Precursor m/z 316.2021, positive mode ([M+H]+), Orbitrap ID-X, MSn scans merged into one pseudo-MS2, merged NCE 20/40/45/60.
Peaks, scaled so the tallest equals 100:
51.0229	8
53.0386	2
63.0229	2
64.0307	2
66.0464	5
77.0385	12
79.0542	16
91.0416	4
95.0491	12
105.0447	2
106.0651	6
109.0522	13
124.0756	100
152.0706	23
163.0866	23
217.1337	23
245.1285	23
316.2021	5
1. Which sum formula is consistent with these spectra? C18H25N3O2
2. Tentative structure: CCc1ccnc(C(=O)N2CCC(C(=O)N3CCCC3)CC2)c1
3. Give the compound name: 4-ethyl-2-[4-(pyrrolidine-1-carbonyl)piperidine-1-carbonyl]pyridine
